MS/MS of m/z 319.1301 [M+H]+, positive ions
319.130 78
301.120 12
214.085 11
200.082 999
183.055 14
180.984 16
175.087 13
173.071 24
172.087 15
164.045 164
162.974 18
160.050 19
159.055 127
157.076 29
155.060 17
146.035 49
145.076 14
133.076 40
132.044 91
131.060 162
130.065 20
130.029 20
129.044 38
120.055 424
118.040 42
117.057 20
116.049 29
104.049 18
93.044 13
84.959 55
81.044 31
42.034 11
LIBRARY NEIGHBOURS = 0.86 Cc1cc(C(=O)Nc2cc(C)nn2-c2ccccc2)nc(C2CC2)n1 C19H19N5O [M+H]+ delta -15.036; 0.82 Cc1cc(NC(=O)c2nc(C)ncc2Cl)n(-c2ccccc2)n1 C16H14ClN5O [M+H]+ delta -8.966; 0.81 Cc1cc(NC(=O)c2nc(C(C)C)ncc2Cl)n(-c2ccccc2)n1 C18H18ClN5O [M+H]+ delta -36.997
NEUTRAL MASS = 318.1229
CANDIDATE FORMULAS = C17H14N6O (-0.3 ppm), C19H17F3O (-1.0 ppm), C14H23O6P (-1.3 ppm), C16H18N2O5 (+3.9 ppm); 30 CHNOPSFCl formulas within 5 ppm
FORMULA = C17H14N6O
PRECURSOR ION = C17H15N6O+
GROUPS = amide, benzene ring, imidazole, pyrazole
SMILES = Cc1cc(NC(=O)c2ccc3nccn3n2)n(-c2ccccc2)n1
INSTRUMENT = Orbitrap ID-X
COLLISION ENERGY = NCE 45%
